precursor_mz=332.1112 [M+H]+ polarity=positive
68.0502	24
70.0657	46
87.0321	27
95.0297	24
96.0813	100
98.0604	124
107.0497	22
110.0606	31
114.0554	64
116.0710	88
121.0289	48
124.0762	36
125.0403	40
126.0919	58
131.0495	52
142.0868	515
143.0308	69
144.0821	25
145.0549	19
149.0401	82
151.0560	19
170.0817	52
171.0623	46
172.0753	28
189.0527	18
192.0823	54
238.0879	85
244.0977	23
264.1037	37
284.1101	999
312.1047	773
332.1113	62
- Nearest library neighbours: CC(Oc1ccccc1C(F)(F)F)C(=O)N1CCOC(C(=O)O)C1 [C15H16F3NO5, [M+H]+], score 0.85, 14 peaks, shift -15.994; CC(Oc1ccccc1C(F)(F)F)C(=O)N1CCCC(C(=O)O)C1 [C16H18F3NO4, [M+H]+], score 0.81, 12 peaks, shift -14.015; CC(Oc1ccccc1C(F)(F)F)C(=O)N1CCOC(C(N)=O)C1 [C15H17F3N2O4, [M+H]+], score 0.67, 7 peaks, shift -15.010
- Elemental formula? C15H16F3NO4
- Product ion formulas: 312.1047 C15H16F2NO4+, 142.0868 C7H12NO2+, 116.0710 C5H10NO2+, 98.0604 C5H8NO+, 96.0813 C6H10N+
- In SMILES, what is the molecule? CC(Oc1ccccc1C(F)(F)F)C(=O)N1CCC(C(=O)O)C1
- MS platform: Bruker timsTOF Pro 2
- Collision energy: stepped 20/40/60 eV
- CCS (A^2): 167.7
